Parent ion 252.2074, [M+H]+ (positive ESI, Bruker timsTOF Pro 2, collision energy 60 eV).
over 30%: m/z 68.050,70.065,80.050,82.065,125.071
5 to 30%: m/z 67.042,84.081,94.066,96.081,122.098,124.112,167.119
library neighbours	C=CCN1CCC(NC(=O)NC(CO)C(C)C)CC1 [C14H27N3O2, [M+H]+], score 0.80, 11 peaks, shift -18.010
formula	C14H25N3O
diagnostic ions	70.065 = pyrrolinium (proline/pyrrolidine immonium)
smiles	C(NC(=O)NC1CCCC1)C1CCN(C2CC2)C1
